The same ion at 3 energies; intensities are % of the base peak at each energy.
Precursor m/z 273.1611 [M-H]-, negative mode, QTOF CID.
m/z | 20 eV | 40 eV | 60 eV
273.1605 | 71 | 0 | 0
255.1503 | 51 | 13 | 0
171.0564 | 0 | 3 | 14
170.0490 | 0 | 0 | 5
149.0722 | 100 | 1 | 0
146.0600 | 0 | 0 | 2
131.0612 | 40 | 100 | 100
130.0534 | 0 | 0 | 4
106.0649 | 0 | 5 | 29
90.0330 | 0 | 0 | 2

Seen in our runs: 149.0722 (C8H9N2O-) tops the low-energy scan, 131.0612 (C8H7N2-) tops the high-energy scan.
Fragments	255.1503 C16H19N2O-, 171.0564 C10H7N2O-, 149.0722 C8H9N2O-, 131.0612 C8H7N2-, 106.0649 C7H8N-
Formula	C16H22N2O2
Smiles	Cc1cccc(NC(=O)CC(C)(C)C2CC2)c1C(N)=O
